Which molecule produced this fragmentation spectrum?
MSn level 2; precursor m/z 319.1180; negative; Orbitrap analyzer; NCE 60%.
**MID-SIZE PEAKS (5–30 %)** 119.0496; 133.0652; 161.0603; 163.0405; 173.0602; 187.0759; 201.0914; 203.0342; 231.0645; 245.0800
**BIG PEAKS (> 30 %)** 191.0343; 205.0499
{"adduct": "[M-H]-", "neutral_mass": "320.1260", "formula": "C17H20O6", "rdbe": "8", "name": "mycophenolic acid", "smiles": "COc1c(C)c2c(c(O)c1CC=C(C)CCC(=O)O)C(=O)OC2"}
